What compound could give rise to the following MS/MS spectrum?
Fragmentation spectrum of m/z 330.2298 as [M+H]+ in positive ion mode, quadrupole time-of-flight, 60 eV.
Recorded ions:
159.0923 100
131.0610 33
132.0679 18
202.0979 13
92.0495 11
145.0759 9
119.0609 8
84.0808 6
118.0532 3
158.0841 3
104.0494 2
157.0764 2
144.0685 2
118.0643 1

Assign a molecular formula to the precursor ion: C18H28N5O+
Fragmentation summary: 159.0923 C10H11N2+, 132.0679 C8H8N2+, 131.0610 C8H7N2+
State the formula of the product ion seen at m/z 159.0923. C10H11N2+
Molecular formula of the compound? C18H27N5O
IHD? 8
Structure, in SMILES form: CN(C)CC1CCN(C(=O)NCCCc2nc3ccccc3[nH]2)C1
